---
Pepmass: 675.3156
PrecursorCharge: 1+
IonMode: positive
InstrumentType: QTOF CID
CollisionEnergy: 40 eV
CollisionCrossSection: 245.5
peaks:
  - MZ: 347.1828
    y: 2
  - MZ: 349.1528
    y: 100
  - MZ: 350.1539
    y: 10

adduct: [2M+Na]+
formula: C19H22N2O3
fragments: 349.1528 C19H22N2NaO3+
